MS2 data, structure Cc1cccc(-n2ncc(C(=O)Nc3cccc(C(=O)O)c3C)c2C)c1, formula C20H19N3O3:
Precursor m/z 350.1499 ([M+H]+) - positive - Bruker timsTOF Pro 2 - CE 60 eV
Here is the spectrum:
strong (>30%): 199.087 [C12H11N2O+] 91.055 [C7H7+] 130.066 144.081
medium (5-30%): 132.081 156.068 [C10H8N2+] 117.058 [C8H7N+] 103.055 [C8H7+] 184.064 [C11H8N2O+] 155.061 [C10H7N2+] 171.092 [C11H11N2+] 77.039 [C6H5+] 159.063 158.060 106.065 [C7H8N+] 170.084 [C11H10N2+] 143.074
